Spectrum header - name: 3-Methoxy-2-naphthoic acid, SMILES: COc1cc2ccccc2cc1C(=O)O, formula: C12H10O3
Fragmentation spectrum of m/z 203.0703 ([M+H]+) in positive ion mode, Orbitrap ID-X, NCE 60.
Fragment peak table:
strong (>30%): 127.054 [C10H7+] 142.041 [C10H6O+] 145.065 [C10H9O+]
medium (5-30%): 95.049 114.046 [C9H6+] 126.046 [C10H6+] 128.062 [C10H8+] 129.070 [C10H9+] 132.057
weak (<5%): 90.046 103.054 115.054 [C9H7+] 117.070 [C9H9+] 188.047 [C11H8O3+]
